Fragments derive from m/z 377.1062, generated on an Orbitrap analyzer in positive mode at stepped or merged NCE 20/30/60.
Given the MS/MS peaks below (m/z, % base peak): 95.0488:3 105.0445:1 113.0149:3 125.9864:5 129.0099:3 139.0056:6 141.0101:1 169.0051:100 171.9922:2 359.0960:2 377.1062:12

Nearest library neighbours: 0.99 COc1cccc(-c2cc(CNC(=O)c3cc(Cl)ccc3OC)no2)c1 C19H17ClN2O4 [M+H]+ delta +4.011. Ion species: [M+H]+. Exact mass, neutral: 376.0990. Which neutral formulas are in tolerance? C19H18ClFN2O3 (-0.2 ppm), C13H26Cl2N2O4S (-0.3 ppm), C20H22ClO3P (-1.6 ppm), C13H22F2O8S (-3.8 ppm); 70 CHNOPSFCl formulas within 5 ppm. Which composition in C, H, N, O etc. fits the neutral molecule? C19H18ClFN2O3. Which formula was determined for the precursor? C19H19ClFN2O3+. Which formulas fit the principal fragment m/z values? 169.0051 C8H6ClO2+; 129.0099 C6H6ClO+; 125.9864 C6H3ClO+; 113.0149 C6H6Cl+. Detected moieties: amide; lactam; methoxy; benzene ring; aryl fluoride; aryl chloride. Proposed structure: O(C)c1ccc(Cl)cc1C(=O)NCC1CC(=O)N(c2ccc(F)cc2)C1.
